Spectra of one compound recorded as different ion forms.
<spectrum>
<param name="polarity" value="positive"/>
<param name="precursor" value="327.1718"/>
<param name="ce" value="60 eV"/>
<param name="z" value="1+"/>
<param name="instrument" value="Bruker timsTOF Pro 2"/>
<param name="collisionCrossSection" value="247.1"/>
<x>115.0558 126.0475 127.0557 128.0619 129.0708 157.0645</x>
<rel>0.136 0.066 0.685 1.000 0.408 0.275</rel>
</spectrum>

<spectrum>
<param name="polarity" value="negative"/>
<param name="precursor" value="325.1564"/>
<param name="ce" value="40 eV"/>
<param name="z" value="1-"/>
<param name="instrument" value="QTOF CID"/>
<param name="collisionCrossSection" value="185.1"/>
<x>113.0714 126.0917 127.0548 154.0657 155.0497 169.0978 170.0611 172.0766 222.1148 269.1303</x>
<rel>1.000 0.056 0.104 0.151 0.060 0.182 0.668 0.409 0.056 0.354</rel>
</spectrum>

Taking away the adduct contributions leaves 326.1645 from 327.1718 as [M+H]+, 326.1637 from 325.1564 as [M-H]-.
1. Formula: C19H22N2O3
2. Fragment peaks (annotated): from the [M+H]+ precursor, 157.0645 C11H9O+, 129.0708 C10H9+, 128.0619 C10H8+, 127.0557 C10H7+
3. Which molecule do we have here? N-[(furan-2-yl)(phenyl)methyl]-1-propanoylpyrrolidine-3-carboxamide
4. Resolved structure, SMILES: CCC(=O)N1CCC(C(=O)NC(c2ccccc2)c2ccco2)C1
